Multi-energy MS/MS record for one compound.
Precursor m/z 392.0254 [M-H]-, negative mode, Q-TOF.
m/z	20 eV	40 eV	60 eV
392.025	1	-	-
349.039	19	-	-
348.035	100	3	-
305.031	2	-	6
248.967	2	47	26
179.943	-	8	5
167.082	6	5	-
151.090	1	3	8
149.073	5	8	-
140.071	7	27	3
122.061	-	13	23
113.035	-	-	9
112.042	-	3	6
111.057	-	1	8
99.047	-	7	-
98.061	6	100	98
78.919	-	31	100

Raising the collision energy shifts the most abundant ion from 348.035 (C15H15BrN3O2-) to 78.919 (Br-).
Deduce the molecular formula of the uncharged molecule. C16H16BrN3O4
Annotation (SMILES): CC(NC(=O)C1(C(=O)O)CCC1)c1nc(-c2ccc(Br)cc2)no1
